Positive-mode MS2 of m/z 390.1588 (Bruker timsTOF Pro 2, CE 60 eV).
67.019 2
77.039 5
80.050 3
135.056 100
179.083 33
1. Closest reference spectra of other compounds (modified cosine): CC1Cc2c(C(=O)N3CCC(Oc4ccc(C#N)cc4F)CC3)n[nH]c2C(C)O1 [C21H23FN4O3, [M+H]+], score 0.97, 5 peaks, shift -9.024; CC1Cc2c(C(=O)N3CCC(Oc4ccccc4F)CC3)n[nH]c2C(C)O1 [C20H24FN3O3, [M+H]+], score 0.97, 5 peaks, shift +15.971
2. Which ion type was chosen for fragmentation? [M+H]+
3. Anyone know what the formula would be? C20H24ClN3O3
4. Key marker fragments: 77.039 = phenyl
5. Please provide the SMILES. CC1Cc2c(C(=O)N3CCC(Oc4ccc(Cl)cc4)CC3)n[nH]c2C(C)O1
